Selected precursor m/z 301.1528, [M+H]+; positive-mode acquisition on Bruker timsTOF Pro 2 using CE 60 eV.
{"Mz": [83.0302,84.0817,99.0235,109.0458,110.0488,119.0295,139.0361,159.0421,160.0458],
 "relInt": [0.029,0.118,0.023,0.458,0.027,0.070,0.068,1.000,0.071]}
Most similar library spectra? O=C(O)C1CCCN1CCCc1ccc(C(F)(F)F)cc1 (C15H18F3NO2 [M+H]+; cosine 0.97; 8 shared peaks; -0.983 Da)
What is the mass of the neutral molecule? 300.1449
Give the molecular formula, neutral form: C15H19F3N2O
The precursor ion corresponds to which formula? C15H20F3N2O+
Peak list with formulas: 159.0421 C8H6F3+; 119.0295 C8H4F+; 84.0817 C5H10N+
Which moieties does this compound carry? amide; secondary amine; benzene ring; pyrrolidine; trifluoromethyl
Identify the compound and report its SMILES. CNCC1CCN(C(=O)Cc2cccc(C(F)(F)F)c2)C1
